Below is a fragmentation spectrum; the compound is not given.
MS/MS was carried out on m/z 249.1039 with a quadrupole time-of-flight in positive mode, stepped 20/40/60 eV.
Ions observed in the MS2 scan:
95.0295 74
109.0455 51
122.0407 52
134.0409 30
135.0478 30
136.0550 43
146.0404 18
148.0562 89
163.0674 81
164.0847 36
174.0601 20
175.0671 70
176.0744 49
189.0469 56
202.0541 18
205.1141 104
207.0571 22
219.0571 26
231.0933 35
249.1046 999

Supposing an [M+H]+ ion, M works out to 249.1039 - 1.0073 = 248.0966 Da.
With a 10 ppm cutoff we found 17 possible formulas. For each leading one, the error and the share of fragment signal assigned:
C14H17O2P 0.0 ppm, 57%
C13H13FN2O2 +2.1 ppm, 95%
C10H14F2N2O3 -2.5 ppm, 40%
C6H10F2N8O +8.3 ppm, 85%
C8H16N4O3S +9.3 ppm, 72%
In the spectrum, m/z 205.1141 is attributed to C12H14FN2+ from C13H13FN2O2, which C6H10F2N8O cannot reproduce.
The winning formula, C13H13FN2O2, shows a +2.1 ppm deviation and RDBE 8.
Fragment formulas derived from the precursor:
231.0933 C13H12FN2O+, loss of water (H2O)
205.1141 C12H14FN2+, loss of carbon dioxide (CO2)
189.0469 C10H6FN2O+, loss of C3H8O
176.0744 C10H9FN2+, loss of C3H5O2
175.0671 C10H8FN2+, loss of C3H6O2 (methyl acetate or propionic acid)
163.0674 C9H8FN2+, loss of C4H6O2
109.0455 C7H6F+, loss of C6H8N2O2; fluorobenzyl
95.0295 C6H4F+, loss of C7H10N2O2
Which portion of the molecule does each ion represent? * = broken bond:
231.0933 *C(=O)c1cnn(-c2ccc(F)cc2)c1CCC
205.1141 *c1cnn(-c2ccc(F)cc2)c1CCC
189.0469 *C(=O)c1cnn(-c2ccc(F)cc2)c1*
176.0744 *Cc1c(*)cnn1-c1ccc(F)cc1
Answer: C13H13FN2O2, CCCc1c(C(=O)O)cnn1-c1ccc(F)cc1
